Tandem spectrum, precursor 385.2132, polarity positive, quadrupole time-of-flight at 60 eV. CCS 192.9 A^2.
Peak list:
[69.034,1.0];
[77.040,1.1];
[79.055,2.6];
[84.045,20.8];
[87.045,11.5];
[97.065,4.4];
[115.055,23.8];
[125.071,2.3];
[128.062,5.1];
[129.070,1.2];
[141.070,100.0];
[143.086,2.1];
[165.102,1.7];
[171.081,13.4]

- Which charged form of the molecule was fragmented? [M+H]+
- Anyone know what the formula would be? C22H28N2O4
- Annotated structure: COc1ccc2ccccc2c1CNC(=O)N1CC(C)OC2(CCOCC2)C1
